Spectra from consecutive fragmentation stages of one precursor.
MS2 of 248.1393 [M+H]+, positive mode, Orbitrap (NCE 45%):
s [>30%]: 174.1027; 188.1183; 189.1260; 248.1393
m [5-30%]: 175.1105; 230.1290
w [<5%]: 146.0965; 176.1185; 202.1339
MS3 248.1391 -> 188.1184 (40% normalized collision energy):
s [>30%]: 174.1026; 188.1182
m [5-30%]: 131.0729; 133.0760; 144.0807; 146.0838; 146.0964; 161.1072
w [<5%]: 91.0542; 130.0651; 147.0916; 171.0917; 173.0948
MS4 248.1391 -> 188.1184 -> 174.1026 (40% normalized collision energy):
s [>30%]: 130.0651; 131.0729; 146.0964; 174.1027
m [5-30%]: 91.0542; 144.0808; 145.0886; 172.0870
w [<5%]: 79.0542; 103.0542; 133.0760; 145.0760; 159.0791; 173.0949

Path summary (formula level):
C13H18N3O2+ -(C2H4O2)-> C11H14N3+ -(CH2)-> C10H12N3+
{"formula": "C13H17N3O2", "smiles": "c1(C)nn(C)c2nc(C)c(CCC(=O)O)c(C)c12"}
